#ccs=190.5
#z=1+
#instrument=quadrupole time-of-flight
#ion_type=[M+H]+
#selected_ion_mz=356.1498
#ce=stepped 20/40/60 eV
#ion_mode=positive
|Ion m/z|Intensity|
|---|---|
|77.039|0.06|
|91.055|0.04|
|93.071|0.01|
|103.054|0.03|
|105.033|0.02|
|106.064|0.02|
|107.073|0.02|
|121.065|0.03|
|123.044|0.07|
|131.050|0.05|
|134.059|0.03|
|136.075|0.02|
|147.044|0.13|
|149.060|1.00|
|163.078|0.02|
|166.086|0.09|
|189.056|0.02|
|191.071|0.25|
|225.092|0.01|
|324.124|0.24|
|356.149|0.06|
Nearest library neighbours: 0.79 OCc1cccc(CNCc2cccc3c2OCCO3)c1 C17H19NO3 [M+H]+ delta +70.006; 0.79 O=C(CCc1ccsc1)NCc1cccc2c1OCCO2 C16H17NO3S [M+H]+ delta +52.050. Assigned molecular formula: C20H21NO5. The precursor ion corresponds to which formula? C20H22NO5+. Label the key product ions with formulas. 324.124 C19H18NO4+, 191.071 C11H11O3+, 149.060 C9H9O2+. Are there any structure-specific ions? 91.055 = benzyl/tropylium; 77.039 = phenyl. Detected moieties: ester, amide, methoxy, benzene ring. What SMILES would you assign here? COC(=O)c1ccc(C)c(NC(=O)CCc2ccc3c(c2)OCCO3)c1.
